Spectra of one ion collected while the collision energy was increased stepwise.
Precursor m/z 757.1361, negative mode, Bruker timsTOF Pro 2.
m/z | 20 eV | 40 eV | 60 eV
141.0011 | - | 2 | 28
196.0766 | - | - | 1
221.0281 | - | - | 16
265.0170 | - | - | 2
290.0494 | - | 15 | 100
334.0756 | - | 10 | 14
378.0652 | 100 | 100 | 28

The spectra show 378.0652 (C17H16NO7S-) as the strongest signal at low energy, with 290.0494 (C14H12NO4S-) taking its place at high energy.
adduct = [2M-H]-
fragments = 378.0652 C17H16NO7S-, 334.0756 C16H16NO5S-, 290.0494 C14H12NO4S-, 221.0281 C11H9O3S-, 141.0011 C6H5O2S-
formula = C17H17NO7S
smiles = O=C(O)C1CN(C(=O)c2occc2CS(=O)(=O)c2ccccc2)CCO1
name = 4-{3-[(benzenesulfonyl)methyl]furan-2-carbonyl}morpholine-2-carboxylic acid
